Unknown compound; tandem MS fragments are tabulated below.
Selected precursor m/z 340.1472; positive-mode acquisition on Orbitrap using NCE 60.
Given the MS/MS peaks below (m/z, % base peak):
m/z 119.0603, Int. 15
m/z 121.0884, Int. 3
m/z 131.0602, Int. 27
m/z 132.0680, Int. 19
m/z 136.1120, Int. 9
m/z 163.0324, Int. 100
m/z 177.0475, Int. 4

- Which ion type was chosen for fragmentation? [M+H]+
- The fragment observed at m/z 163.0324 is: C8H7N2S+
- Fragment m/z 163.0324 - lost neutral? C11H15NO
- Suggest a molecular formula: C19H21N3OS
- double_bond_equivalents: 11
- Give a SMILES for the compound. Cc1cc(C)c(NC(=O)CSCc2nc3ccccc3[nH]2)c(C)c1
